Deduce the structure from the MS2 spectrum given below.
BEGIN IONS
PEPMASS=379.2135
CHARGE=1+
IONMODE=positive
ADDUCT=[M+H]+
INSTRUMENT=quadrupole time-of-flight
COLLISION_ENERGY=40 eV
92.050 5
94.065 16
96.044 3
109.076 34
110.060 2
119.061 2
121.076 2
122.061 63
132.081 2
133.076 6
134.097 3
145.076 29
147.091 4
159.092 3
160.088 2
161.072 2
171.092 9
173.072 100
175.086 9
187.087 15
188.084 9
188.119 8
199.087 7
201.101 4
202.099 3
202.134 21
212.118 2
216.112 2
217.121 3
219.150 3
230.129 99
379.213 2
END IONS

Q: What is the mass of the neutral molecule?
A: 378.2056
Q: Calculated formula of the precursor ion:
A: C22H27N4O2+
Q: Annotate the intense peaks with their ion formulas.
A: 230.129 C13H16N3O+, 202.134 C12H16N3+, 187.087 C11H11N2O+, 173.072 C10H9N2O+, 145.076 C9H9N2+
Q: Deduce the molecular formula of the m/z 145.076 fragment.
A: C9H9N2+
Q: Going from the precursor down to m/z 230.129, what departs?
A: C9H11NO
Q: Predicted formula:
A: C22H26N4O2
Q: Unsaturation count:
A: 12
Q: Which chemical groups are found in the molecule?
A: amide; tertiary amine; benzene ring; pyridine; pyrimidine
Q: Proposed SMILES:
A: CCN(CC(=O)Nc1c(C)cccc1C)Cc1cc(=O)n2cccc(C)c2n1
